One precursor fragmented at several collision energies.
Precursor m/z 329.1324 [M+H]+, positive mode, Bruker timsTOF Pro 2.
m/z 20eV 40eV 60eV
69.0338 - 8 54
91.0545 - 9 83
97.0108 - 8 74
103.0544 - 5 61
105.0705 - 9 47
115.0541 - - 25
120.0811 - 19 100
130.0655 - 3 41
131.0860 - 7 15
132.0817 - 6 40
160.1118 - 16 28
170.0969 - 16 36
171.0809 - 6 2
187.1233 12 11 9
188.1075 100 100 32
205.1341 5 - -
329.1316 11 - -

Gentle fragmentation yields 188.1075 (C12H14NO+) as the main ion, while stronger fragmentation makes 120.0811 (C8H10N+) the main ion.
1. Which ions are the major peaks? 188.1075 C12H14NO+; 187.1233 C12H15N2+; 170.0969 C12H12N+; 160.1118 C11H14N+; 132.0817 C9H10N+; 131.0860 C10H11+; 130.0655 C9H8N+; 120.0811 C8H10N+
2. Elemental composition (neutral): C18H20N2O2S
3. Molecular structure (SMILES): O=C(Cc1cccs1)NC(CN1CCCC1=O)c1ccccc1
